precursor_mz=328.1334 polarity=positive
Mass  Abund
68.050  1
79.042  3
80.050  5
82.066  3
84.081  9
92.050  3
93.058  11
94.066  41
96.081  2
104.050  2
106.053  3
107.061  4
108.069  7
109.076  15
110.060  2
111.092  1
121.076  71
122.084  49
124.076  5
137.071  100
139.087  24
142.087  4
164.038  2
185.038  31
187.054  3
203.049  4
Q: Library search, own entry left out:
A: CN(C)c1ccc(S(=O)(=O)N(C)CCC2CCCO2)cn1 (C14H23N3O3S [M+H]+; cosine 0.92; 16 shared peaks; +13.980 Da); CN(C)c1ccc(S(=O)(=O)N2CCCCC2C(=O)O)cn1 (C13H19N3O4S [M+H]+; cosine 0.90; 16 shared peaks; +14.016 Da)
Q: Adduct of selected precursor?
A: [M+H]+
Q: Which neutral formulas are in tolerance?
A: C14H21N3O4S (+2.6 ppm), C19H18FNO3 (-2.9 ppm), C13H23ClFNO5 (+3.8 ppm), C15H22NO5P (+7.8 ppm); 50 CHNOPSFCl formulas within 10 ppm
Q: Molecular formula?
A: C14H21N3O4S
Q: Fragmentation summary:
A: 185.038 C7H9N2O2S+, 122.084 C7H10N2+, 121.076 C7H9N2+, 109.076 C6H9N2+, 94.066 C6H8N+
Q: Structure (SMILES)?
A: CN(C)c1ccc(S(=O)(=O)N2CCCCC2CC(=O)O)cn1
Q: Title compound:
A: 2-(1-{[6-(dimethylamino)pyridin-3-yl]sulfonyl}piperidin-2-yl)acetic acid
Q: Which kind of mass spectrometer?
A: Bruker timsTOF Pro 2
Q: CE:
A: 40 eV
Q: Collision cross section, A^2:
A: 173.6
